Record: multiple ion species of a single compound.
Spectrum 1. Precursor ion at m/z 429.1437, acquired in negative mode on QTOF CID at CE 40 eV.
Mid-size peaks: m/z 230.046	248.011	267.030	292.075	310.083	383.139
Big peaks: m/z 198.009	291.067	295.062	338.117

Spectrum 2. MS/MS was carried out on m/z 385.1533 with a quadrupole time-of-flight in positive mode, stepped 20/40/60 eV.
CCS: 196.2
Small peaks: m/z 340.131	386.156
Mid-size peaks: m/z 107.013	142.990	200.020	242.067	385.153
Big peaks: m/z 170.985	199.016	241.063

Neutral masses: 384.1455 from 429.1437 as [M+HCOO]-; 384.1460 from 385.1533 as [M+H]+.
Question: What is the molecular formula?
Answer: C18H25ClN2O5
Question: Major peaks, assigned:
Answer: from the [M+HCOO]- precursor, 383.139 C18H24ClN2O5-; 338.117 C17H21ClNO4-; 310.083 C15H17ClNO4-; 292.075 C15H15ClNO3-; 198.009 C9H7ClO3-
Question: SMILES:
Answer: C(N)(=O)C1(O)CCCN(C(=O)c2cc(Cl)c(OCCC)c(OCC)c2)C1
Question: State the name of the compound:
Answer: 1-(3-chloro-5-ethoxy-4-propoxybenzoyl)-3-hydroxypiperidine-3-carboxamide
